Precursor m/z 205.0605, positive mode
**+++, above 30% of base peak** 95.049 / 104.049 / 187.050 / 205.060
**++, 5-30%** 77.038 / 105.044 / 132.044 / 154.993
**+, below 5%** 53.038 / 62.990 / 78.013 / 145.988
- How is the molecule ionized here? [M+H]+
- Molecule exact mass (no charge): 204.0535
- Possible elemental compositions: C8H10F2N2S (-0.3 ppm), C10H8N2O3 (-1.3 ppm), C6H12F3O2P (+2.6 ppm), C5H9ClN6O (+2.9 ppm); 5 CHNOPSFCl formulas within 5 ppm
- Predicted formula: C10H8N2O3
- Precursor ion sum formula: C10H9N2O3+
- Fragment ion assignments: 187.050 C10H7N2O2+; 77.038 C6H5+
- Losses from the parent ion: H2O (water) to 187.050
- Enter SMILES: O=C(O)c1nn(-c2ccccc2)cc1O
- Compound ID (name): 4-hydroxy-1-phenyl-1H-pyrazole-3-carboxylic acid
- MS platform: Orbitrap ID-X
- CE: stepped or merged NCE 20/45/60
